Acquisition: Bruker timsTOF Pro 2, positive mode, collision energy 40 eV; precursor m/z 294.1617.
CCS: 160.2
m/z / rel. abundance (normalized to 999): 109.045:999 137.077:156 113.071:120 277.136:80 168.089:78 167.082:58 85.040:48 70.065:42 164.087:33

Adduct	[M+H]+
Formula	C15H20FN3O2
Smiles	CC(Cc1cccc(F)c1)C(=O)NC1CCN(C(N)=O)C1
